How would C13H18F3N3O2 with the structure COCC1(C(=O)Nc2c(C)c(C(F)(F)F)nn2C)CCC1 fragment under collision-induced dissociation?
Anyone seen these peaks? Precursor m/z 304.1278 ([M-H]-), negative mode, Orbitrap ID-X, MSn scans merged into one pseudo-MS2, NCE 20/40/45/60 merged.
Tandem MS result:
  68.9957 = 7 "CF3-"
  84.0090 = 14
  106.0099 = 6
  154.0223 = 10
  163.0363 = 25
  178.0597 = 47 "C6H7F3N3-"
  200.0442 = 6 "C8H5F3N3-"
  201.0519 = 6
  203.0438 = 10 "C8H6F3N2O-"
  216.0389 = 10 "C8H5F3N3O-"
  216.0753 = 46 "C9H9F3N3-"
  217.0593 = 10 "C9H8F3N2O-"
  246.0495 = 18 "C9H7F3N3O2-"
  246.0859 = 34 "C10H11F3N3O-"
  276.0964 = 38 "C11H13F3N3O2-"
  304.1278 = 100 "C13H17F3N3O2-"
